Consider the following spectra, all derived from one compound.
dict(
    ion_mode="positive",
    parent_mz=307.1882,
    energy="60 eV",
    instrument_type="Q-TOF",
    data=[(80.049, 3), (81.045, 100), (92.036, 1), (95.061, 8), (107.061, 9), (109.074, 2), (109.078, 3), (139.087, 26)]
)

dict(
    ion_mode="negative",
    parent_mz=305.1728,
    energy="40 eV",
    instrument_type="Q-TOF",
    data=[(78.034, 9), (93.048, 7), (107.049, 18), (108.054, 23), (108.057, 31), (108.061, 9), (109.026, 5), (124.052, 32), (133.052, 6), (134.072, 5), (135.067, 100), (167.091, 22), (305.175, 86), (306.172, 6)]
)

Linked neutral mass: 306.1809 from 307.1882 as [M+H]+; 306.1801 from 305.1728 as [M-H]-
- Identify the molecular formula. C14H22N6O2
- For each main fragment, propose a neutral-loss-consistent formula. from the [M+H]+ precursor, 139.087 C7H11N2O+; 107.061 C6H7N2+; 95.061 C5H7N2+; 81.045 C4H5N2+
- Suggested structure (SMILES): c1(C2CN(Cc3cnn(CCOC)c3)CC2OC)c[nH]nn1
- Name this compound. 4-[(3S,4S)-4-methoxy-1-{[1-(2-methoxyethyl)-1H-pyrazol-4-yl]methyl}pyrrolidin-3-yl]-1H-1,2,3-triazole
